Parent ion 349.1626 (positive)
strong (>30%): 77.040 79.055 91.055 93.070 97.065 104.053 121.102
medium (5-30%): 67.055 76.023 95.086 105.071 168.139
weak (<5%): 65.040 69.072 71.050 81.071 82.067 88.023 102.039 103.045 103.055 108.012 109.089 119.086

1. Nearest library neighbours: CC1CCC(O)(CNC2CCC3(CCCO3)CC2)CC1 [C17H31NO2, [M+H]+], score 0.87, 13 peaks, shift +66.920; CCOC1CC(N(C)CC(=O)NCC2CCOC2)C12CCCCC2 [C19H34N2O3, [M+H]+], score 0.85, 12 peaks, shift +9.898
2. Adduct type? [M+H]+
3. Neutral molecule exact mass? 348.1541
4. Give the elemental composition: C15H28N2O3S2
5. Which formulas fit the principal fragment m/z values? 121.102 C9H13+; 104.053 C4H10NS+; 97.065 C6H9O+; 95.086 C7H11+; 93.070 C7H9+; 91.055 C7H7+; 79.055 C6H7+; 77.040 C6H5+
6. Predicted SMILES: O=S(=O)(CCNC1CCC2(CCCO2)CC1)N1CCSCC1
7. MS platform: Bruker timsTOF Pro 2
8. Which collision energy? 60 eV
9. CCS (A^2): 183.1
